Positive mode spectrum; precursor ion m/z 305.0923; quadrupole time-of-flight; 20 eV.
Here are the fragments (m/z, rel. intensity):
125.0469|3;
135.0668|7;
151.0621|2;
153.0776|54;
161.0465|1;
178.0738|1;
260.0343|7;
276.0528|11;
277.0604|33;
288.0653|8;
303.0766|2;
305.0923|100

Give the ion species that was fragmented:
[M+H]+
Formulas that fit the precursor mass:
C14H16F3O2P (+3.4 ppm), C13H13ClN6O (+3.6 ppm), C12H20ClF3OS (-8.3 ppm); 62 CHNOPSFCl formulas within 10 ppm
Molecular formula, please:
C13H13ClN6O
Deduced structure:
CCNc1n[nH]c(N)c1-c1nc(-c2cccc(Cl)c2)no1
